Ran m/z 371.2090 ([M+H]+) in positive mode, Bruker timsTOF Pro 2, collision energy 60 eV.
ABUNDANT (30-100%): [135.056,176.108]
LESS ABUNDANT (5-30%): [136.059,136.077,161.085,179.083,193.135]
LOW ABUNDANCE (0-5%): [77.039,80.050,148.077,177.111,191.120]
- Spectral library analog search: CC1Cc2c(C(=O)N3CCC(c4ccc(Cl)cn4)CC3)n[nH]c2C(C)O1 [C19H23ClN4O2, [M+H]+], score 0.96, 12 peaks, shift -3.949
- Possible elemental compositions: C20H26N4O3 (+3.3 ppm), C18H28F2N4S (+3.9 ppm), C17H27F5N2O (-7.1 ppm); 54 CHNOPSFCl formulas within 10 ppm
- Determine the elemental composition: C20H26N4O3
- Formula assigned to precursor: C20H27N4O3+
- Identify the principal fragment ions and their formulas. 179.083 C9H11N2O2+, 176.108 C11H14NO+, 135.056 C7H7N2O+
- Enter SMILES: COc1ccc(C2CCN(C(=O)c3n[nH]c4c3CC(C)OC4C)CC2)nc1
